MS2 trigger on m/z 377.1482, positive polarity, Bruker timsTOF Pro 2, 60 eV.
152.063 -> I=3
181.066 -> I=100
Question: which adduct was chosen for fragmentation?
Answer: [M+H]+
Question: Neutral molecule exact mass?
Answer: 376.1399
Question: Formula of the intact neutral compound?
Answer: C20H19F3N2O2
Question: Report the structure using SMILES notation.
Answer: O=C(C1c2ccccc2Oc2ccccc21)N1CCN(CC(F)(F)F)CC1
